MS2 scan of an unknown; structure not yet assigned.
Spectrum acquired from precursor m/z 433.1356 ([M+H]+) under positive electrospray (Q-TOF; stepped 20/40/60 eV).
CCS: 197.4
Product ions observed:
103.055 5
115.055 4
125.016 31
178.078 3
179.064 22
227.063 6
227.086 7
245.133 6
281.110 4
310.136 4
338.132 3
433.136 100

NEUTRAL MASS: 432.1274
PRECURSOR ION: C22H26ClN2O3S+
FRAGMENTS: 310.136 C20H21ClN+, 179.064 C9H11N2S+, 125.016 C7H6Cl+, 115.055 C9H7+, 103.055 C8H7+
DIAGNOSTIC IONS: 125.016 = chlorobenzyl
FORMULA: C22H25ClN2O3S
RDBE: 11
GROUPS: amide, sulfonamide, benzene ring, aryl chloride
SMILES: CNS(=O)(=O)c1cccc2c1CCN(C(=O)C1(c3cccc(Cl)c3)CCCC1)C2
